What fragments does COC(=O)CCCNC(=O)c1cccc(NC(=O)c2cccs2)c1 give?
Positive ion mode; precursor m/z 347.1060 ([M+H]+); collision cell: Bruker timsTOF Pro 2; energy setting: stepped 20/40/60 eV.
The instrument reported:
      M/Z abundance
 100.0761        40
 110.9903       615
 169.0528        92
 170.0603        53
 174.0377        41
 184.0222        85
 201.0246        41
 202.0322        69
 230.0275       999
 232.0252        58
